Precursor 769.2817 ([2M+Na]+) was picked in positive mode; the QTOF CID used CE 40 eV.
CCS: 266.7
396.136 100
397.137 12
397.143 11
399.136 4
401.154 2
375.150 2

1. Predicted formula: C19H23N3O3S
